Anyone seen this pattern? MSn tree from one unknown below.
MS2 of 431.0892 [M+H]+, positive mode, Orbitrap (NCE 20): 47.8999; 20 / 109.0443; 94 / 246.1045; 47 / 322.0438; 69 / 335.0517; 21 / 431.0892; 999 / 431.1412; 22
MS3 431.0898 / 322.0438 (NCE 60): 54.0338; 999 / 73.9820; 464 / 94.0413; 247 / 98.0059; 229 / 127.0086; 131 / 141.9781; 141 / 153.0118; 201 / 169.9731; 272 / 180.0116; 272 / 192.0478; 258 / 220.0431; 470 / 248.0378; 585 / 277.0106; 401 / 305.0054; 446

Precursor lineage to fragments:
C21H20FN2O3S2+, minus C7H6F gives C14H14N2O3S2+
Q: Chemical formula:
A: C21H19FN2O3S2
Q: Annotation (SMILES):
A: COc1ccc(-n2c(SCc3ccccc3F)nc3c(c2=O)SCC3)cc1OC
